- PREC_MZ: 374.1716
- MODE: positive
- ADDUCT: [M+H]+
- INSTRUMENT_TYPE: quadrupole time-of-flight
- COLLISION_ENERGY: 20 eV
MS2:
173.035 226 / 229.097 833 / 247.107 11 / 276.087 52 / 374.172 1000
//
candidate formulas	C19H23N3O5 (+1.5 ppm), C11H28ClN7O3S (-5.3 ppm), C17H22F3N3O3 (+8.0 ppm); 76 CHNOPSFCl formulas within 10 ppm
formula	C19H23N3O5
fragments	229.097 C13H13N2O2+, 173.035 C9H5N2O2+
rdbe	10
smiles	c1ccc(C(=O)N2CCOC(CC(=O)O)C2)c(-c2nc(C(C)(C)C)no2)c1
